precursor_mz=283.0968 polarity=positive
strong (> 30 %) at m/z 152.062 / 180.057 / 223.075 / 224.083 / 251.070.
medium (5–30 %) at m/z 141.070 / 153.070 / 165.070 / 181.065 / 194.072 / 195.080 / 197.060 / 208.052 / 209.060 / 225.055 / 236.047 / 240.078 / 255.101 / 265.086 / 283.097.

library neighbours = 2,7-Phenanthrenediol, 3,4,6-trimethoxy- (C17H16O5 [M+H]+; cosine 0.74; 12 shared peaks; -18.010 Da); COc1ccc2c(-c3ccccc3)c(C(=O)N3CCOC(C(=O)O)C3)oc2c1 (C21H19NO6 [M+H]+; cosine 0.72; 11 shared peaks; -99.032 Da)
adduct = [M+H-H2O]+
formula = C17H16O5
smiles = COc1cccc(C(O)C2OC(=O)c3ccccc32)c1OC
instrument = Orbitrap ID-X, MSn scans merged into one pseudo-MS2
collision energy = NCE 20/30/40/60 merged
